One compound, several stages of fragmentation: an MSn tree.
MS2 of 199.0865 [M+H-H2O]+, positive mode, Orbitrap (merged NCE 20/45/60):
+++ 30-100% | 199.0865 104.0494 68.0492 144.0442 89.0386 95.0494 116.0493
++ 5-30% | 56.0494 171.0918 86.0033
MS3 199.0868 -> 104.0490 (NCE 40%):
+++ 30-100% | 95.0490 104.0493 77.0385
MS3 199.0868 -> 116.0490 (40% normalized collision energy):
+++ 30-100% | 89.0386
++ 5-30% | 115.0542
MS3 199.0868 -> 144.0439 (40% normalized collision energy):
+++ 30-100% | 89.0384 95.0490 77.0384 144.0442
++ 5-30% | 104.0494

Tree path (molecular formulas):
C12H11N2O+ -(C3H5N)-> C9H6NO+
Identify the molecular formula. C12H12N2O2. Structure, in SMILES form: CCc1[nH]c(-c2ccccc2)nc1C(=O)O.
